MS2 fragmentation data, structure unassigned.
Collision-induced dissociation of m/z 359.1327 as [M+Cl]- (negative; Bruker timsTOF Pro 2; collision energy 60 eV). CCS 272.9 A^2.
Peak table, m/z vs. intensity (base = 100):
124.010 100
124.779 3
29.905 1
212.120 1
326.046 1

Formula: C15H24N4O2S. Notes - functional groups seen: tertiary amine, urea, thioether, pyridine, morpholine. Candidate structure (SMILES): CCSc1ccc(NC(=O)NC(C)CN2CCOCC2)cn1. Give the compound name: 3-[6-(ethylsulfanyl)pyridin-3-yl]-1-[1-(morpholin-4-yl)propan-2-yl]urea.
